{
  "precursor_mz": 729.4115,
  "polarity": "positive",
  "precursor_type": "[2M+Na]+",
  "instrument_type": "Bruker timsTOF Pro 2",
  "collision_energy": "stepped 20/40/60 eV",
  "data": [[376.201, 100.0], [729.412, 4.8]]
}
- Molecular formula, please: C21H27N3O2
